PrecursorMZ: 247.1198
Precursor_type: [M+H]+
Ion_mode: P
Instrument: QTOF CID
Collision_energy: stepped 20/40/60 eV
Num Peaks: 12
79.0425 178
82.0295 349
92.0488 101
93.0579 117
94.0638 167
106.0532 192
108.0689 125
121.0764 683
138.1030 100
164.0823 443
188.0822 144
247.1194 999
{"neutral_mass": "246.1117", "formula": "C12H14N4O2", "smiles": "Cc1cc(C(=O)Nc2cccc(N(C)C)n2)on1"}
